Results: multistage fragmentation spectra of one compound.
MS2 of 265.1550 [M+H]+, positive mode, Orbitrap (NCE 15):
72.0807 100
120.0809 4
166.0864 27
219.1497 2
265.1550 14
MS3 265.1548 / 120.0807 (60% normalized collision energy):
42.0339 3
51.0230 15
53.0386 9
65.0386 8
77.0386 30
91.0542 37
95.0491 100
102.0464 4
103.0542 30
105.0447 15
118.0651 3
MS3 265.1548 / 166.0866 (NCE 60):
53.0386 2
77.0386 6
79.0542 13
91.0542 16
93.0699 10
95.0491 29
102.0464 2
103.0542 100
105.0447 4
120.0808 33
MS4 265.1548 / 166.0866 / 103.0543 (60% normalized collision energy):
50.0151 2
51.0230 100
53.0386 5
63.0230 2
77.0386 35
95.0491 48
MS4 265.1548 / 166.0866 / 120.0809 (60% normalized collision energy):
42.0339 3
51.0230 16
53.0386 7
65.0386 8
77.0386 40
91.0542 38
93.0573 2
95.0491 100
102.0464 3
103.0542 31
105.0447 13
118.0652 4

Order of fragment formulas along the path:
C14H21N2O3+, minus C6H11NO3 gives C8H10N+
C14H21N2O3+, minus C5H9NO gives C9H12NO2+, minus CH5NO2 gives C8H7+
C14H21N2O3+, minus C5H9NO gives C9H12NO2+, minus CH2O2 gives C8H10N+
Q: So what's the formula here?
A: C14H20N2O3
Q: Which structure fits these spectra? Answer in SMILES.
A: CC(C)C(N)C(=O)NC(Cc1ccccc1)C(=O)O
Q: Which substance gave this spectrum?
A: H-val-phe-oh
